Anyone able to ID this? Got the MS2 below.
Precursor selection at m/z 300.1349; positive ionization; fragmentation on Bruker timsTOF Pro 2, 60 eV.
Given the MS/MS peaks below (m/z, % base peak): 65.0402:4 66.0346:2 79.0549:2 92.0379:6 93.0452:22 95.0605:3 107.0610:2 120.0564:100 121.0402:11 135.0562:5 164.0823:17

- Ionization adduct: [M+H]+
- Molecular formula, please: C16H17N3O3
- Which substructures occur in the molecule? amide, methoxy, benzene ring
- Inferred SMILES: COc1ccc2c(c1)OCCN(C(=O)c1ccc(C)nn1)C2
